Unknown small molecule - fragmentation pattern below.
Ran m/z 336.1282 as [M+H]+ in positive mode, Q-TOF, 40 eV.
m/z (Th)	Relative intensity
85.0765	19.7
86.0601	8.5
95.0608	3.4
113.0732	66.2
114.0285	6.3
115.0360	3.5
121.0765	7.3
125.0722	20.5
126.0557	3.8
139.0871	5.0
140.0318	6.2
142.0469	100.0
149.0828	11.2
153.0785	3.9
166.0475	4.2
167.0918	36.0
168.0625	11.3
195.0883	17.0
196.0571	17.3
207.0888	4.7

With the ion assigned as [M+H]+, the free molecule has mass 336.1282 - 1.0073 = 335.1209.
formula_candidates=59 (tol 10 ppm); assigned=C15H15F2N5O2; error=+4.6 ppm; rdbe=10
Consistent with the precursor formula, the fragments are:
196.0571 C10H8F2NO+, loss of C5H8N4O
195.0883 C8H11N4O2+, loss of C7H5F2N
168.0625 C9H8F2N+, loss of C6H8N4O2
167.0918 C7H11N4O+, loss of C8H5F2NO
142.0469 C7H6F2N+, loss of C8H10N4O2
86.0601 C4H8NO+, loss of C11H8F2N4O
85.0765 C4H9N2+, loss of C11H7F2N3O2
Fragment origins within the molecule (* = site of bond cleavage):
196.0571 *C1CC(=O)N(c2cc(F)cc(F)c2)C1
195.0883 *C(=O)CC(*)C(=O)Nc1nnn(C)c1C
142.0469 *CN(*)c1cc(F)cc(F)c1
86.0601 *C1CC(=O)N(*)C1
Conclusion: 1-(3,5-difluorophenyl)-N-(1,5-dimethyl-1H-1,2,3-triazol-4-yl)-5-oxopyrrolidine-3-carboxamide, C15H15F2N5O2, O=C(Nc1nnn(C)c1C)C1CC(=O)N(c2cc(F)cc(F)c2)C1.
